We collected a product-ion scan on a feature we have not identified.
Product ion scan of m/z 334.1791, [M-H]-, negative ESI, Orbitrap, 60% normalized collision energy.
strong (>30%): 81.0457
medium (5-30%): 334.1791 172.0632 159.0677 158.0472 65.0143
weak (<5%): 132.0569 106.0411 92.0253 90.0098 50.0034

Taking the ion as [M-H]-, the neutral mass is 334.1791 + 1.0073 = 335.1864 Da.
Exam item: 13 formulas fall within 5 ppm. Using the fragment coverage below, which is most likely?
C18H21N7 +1.6 ppm, 100%
C15H22FN7O -1.8 ppm, 100%
C14H26FN3O5 +2.2 ppm, 79%
C10H25N9O2S +3.5 ppm, 73%
C17H26ClN5 -3.9 ppm, 100%
Candidate C18H21N7 preferred (+1.6 ppm, RDBE 12); candidates such as C17H26ClN5 achieve the same coverage only with more heteroatom kinds.
Sub-formulas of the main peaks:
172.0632 C8H6N5-, loss of C10H14N2
159.0677 C8H7N4-, loss of C10H13N3
158.0472 C7H4N5-, loss of C11H16N2
132.0569 C7H6N3-, loss of C11H14N4
106.0411 C5H4N3-, loss of C13H16N4
81.0457 C4H5N2-, loss of C14H15N5
65.0143 C3HN2-, loss of C15H19N5
50.0034 C3N-, loss of C15H20N6
Portions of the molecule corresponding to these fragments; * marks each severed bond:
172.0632 *Nc1cc(-n2ccnc2C)ncn1
159.0677 *c1cc(-n2ccnc2C)ncn1
158.0472 *Nc1cc(-n2ccnc2*)ncn1
106.0411 *CNc1cc(*)ncn1
Output: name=6-(2-methyl-1H-imidazol-1-yl)-N-{[2-(pyrrolidin-1-yl)pyridin-4-yl]methyl}pyrimidin-4-amine; formula=C18H21N7; smiles=N1(c2cc(CNc3cc(-n4ccnc4C)ncn3)ccn2)CCCC1
